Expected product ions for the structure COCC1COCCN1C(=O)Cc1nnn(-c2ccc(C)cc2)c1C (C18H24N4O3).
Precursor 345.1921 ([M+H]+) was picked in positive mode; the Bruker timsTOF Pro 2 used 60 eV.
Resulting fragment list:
70.0292;3% C3H4NO+
91.0545;25% C7H7+
98.0604;19% C5H8NO+
100.0761;6% C5H10NO+
115.0549;37%
117.0577;4% C8H7N+
117.0695;2%
118.0652;3% C8H8N+
128.0499;2%
128.0695;7% C6H10NO2+
130.0658;5%
131.0728;3%
132.0812;9%
142.0658;20%
143.0737;84%
156.0819;17%
157.0893;46%
158.0971;100%
186.0934;2%
CCS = 186.4
